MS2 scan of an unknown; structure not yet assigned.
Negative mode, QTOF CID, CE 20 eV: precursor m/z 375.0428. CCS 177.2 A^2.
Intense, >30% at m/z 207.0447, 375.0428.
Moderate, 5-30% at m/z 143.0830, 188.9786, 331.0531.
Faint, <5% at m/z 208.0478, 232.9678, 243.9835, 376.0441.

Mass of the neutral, [M-H]- basis: 375.0428 + 1.0073 = 376.0501 Da
194 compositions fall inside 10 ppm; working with C14H17ClN2O6S (+1.3 ppm; RDBE 7).
Annotated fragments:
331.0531 C13H16ClN2O4S-, loss of carbon dioxide (CO2)
232.9678 C8H6ClO4S-, loss of C6H10N2O2
207.0447 C6H11N2O4S-, loss of C8H5ClO2
188.9786 C7H6ClO2S-, loss of C7H10N2O4
143.0830 C6H11N2O2-, loss of C8H5ClO4S
Fragment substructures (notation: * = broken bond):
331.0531 *c1cc(Cl)c(C)c(S(=O)(=O)N2CC(=O)N(CCOC)C2)c1
232.9678 *S(=O)(=O)c1cc(C(=O)O)cc(Cl)c1C
207.0447 *S(=O)(=O)N1CC(=O)N(CCOC)C1
188.9786 *c1cc(Cl)c(C)c(S(*)(=O)=O)c1
Formula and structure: C14H17ClN2O6S; COCCN1CN(S(=O)(=O)c2cc(C(=O)O)cc(Cl)c2C)CC1=O
